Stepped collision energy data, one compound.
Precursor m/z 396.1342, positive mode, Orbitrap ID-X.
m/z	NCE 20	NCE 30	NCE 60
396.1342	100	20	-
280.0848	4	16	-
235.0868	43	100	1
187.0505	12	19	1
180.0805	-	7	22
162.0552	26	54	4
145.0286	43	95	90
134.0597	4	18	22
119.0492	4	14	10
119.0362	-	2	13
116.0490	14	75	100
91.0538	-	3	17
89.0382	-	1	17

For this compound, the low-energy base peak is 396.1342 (C24H18N3O3+) and the high-energy base peak is 116.0490 (C8H6N+).
- Give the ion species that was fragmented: [M+H]+
- Fragment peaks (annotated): 235.0868 C15H11N2O+, 187.0505 C10H7N2O2+, 180.0805 C13H10N+, 162.0552 C9H8NO2+, 145.0286 C9H5O2+, 134.0597 C8H8NO+, 119.0492 C8H7O+, 119.0362 C7H5NO+
- Suggest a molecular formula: C24H17N3O3
- Substance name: N'-[(E)-{4-[(2-cyanobenzyl)oxy]phenyl}methylidene]-1-benzofuran-2-carbohydrazide
- 2D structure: N#Cc1ccccc1COc1ccc(C=NNC(=O)c2cc3ccccc3o2)cc1
